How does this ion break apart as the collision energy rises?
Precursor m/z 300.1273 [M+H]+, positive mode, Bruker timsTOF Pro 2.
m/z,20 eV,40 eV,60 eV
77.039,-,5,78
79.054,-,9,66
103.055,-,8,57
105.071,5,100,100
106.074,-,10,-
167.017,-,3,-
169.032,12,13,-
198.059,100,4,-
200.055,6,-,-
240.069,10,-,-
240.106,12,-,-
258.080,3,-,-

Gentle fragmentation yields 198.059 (C9H12NO2S+) as the main ion, while stronger fragmentation makes 105.071 (C8H9+) the main ion.
Suggest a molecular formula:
C14H21NO4S
What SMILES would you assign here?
CCc1ccccc1S(=O)(=O)N(CCC(=O)O)C(C)C
